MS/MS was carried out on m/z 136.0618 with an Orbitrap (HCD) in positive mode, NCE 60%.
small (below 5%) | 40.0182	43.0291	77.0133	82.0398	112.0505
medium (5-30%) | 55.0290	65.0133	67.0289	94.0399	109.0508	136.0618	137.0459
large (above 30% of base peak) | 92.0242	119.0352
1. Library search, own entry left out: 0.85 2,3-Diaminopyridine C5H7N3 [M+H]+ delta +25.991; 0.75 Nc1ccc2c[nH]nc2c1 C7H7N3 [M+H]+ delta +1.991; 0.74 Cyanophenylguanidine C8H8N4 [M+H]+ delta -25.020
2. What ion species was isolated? [M+H]+
3. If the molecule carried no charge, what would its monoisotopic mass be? 135.0545
4. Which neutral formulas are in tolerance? C5H5N5 (+0.2 ppm)
5. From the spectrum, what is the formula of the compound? C5H5N5
6. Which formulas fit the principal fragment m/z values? 119.0352 C5H3N4+
7. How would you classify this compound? Organoheterocyclic compounds > Imidazopyrimidines > Purines and purine derivatives
8. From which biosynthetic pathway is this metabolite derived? Alkaloids / Pseudoalkaloids
9. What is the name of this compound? adenine
10. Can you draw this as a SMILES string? Nc1ncnc2nc[nH]c12
11. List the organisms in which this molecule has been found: Homo sapiens, Escherichia coli, Caenorhabditis elegans and others
